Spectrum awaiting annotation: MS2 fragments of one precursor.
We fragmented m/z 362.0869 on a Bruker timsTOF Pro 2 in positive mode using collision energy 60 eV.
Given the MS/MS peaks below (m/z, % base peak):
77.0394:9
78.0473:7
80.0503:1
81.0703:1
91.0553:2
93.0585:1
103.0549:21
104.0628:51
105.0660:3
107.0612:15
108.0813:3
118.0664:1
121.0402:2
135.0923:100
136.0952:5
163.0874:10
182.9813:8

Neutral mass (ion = [M+H]+): 362.0869 - 1.0073 = 361.0796 Da.
Allowing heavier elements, C17H20BrN3O fits at +1.8 ppm (RDBE 9).
Main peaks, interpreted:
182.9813 C8H8Br+, loss of C9H13N3O
163.0874 C9H11N2O+, loss of C8H10BrN
135.0923 C8H11N2+, loss of C9H10BrNO
107.0612 C6H7N2+, loss of C11H14BrNO
104.0628 C8H8+, loss of C9H13BrN3O
103.0549 C8H7+, loss of C9H14BrN3O
77.0394 C6H5+, loss of C11H16BrN3O; phenyl
Spectrum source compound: CC(NC(=O)Cc1n[nH]c2c1CCCC2)c1ccccc1Br, C17H20BrN3O.
